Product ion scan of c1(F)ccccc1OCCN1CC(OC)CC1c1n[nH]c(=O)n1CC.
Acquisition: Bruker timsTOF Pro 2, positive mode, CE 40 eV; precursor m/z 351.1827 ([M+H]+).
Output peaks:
94.066 / 35 "C6H8N+"; 96.081 / 8 "C6H10N+"; 127.100 / 3 "C5H11N4+"; 139.056 / 4 "C8H8FO+"; 206.098 / 100 "C12H13FNO+"; 238.124 / 80 "C13H17FNO2+"
CCS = 181.3
